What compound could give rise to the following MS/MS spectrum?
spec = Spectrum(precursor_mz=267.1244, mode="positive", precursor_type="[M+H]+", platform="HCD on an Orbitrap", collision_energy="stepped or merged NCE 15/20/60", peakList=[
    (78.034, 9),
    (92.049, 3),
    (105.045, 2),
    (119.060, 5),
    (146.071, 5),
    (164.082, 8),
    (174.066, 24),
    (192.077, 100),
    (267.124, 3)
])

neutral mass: 266.1168
precursor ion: C15H15N4O+
fragments: 174.066 C9H8N3O+; 146.071 C8H8N3+
formula: C15H14N4O
rdbe: 11
groups: amide, benzene ring, pyrazole, pyrimidine
smiles: c1cccc(NC(=O)c2cnn3c(C)cc(C)nc23)c1
